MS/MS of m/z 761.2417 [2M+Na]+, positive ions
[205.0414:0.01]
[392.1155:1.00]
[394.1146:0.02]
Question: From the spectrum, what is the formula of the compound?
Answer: C18H19N5O2S
Question: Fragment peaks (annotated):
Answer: 392.1155 C18H19N5NaO2S+
Question: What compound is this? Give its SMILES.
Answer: Cc1ccc(-n2cc(C(=O)N3CCOCC3c3nc(C)cs3)nn2)cc1
Question: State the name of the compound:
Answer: 3-(4-methyl-1,3-thiazol-2-yl)-4-[1-(4-methylphenyl)-1H-1,2,3-triazole-4-carbonyl]morpholine
Question: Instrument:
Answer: Bruker timsTOF Pro 2
Question: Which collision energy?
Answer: stepped 20/40/60 eV
Question: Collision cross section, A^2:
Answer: 271.0
